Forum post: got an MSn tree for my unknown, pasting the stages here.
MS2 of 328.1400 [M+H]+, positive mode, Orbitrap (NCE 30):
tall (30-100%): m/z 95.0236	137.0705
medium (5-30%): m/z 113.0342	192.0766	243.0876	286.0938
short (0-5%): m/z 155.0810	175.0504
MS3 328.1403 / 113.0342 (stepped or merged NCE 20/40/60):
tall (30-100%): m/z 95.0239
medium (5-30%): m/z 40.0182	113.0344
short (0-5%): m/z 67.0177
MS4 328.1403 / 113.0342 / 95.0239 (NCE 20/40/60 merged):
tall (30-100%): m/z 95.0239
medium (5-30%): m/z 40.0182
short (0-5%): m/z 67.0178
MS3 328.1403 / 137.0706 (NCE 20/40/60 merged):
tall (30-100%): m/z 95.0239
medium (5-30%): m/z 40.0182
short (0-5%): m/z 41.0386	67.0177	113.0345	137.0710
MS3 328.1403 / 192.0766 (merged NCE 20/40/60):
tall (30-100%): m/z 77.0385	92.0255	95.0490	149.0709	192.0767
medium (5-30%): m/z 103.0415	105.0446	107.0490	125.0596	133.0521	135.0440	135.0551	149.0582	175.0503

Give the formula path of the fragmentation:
C16H18N5O3+, minus C9H9N3O2 gives C7H9N2O+
C16H18N5O3+, minus C7H8N2O gives C9H10N3O2+
Question: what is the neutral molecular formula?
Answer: C16H17N5O3
Question: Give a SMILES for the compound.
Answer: COc1cccc(-c2nnc(NC(=O)c3ccnn3C(C)C)o2)c1
